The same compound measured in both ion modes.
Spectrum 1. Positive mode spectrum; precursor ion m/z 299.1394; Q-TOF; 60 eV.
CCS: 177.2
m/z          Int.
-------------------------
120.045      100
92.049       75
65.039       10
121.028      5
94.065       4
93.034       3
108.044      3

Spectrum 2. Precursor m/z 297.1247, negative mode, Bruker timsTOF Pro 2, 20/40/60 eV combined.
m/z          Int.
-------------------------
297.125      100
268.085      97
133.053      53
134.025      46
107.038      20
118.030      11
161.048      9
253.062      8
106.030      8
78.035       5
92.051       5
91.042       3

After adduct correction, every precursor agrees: 298.1321 from 299.1394 as [M+H]+, 298.1320 from 297.1247 as [M-H]-.
Formula	C17H18N2O3
Fragments	from the [M+H]+ precursor, 121.028 C7H5O2+; 120.045 C7H6NO+; 94.065 C6H8N+; 92.049 C6H6N+; 65.039 C5H5+
Smiles	CCOc1ccc(NC(=O)c2ccc(NC(C)=O)cc2)cc1
